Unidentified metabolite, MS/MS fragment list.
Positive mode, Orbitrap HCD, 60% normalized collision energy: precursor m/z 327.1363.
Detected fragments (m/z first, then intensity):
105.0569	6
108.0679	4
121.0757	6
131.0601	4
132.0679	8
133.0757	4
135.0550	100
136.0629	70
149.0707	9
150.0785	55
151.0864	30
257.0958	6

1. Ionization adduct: [M+H]+
2. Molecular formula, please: C15H22N2O4S
3. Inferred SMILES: CC(C)S(=O)(=O)Nc1ccc2c(c1)OCC(C)(C)C(=O)N2C
